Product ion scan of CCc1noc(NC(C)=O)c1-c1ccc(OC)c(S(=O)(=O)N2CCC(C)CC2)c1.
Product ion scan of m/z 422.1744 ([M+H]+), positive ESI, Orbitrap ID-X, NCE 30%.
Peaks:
over 30%: 98.0963 [C6H12N+],162.0548,200.0704 [C12H10NO2+],298.1107,335.1056 [C16H19N2O4S+],363.1366 [C18H23N2O4S+]. 5 to 30%: 99.1041 [C6H13N+],146.0962,147.0439,172.0392,174.0912 [C11H12NO+],217.0972 [C12H13N2O2+],308.0950,367.1312,380.1630 [C18H26N3O4S+],422.1737 [C20H28N3O5S+].
